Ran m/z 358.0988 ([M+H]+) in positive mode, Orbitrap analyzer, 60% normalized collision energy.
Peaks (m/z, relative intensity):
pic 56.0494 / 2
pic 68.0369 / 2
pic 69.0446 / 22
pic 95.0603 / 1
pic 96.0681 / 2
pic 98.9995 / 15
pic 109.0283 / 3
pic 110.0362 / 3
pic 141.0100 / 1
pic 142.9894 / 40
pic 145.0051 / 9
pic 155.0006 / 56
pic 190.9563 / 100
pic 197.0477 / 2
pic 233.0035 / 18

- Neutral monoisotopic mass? 357.0914
- PRECURSOR_FORMULA: C15H21ClN3O3S+
- Annotate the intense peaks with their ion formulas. 233.0035 C9H10ClO3S+, 190.9563 C6H4ClO3S+, 69.0446 C3H5N2+
- m/z 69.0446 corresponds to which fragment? C3H5N2+
- What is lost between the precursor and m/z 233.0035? C6H11N3
- Give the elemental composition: C15H20ClN3O3S
- double_bond_equivalents: 7
- Which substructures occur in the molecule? sulfonamide, benzene ring, imidazole, aryl chloride
- Candidate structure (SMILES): CCCOc1cc(S(=O)(=O)NCCCn2ccnc2)ccc1Cl
